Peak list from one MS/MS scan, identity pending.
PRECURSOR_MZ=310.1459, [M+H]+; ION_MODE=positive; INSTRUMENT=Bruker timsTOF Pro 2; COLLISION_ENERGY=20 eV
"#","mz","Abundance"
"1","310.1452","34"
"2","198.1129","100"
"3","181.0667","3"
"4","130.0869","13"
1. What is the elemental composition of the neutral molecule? C16H20FNO4
2. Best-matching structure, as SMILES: CC1(C(=O)O)CCN(C(=O)CCCOc2ccc(F)cc2)C1
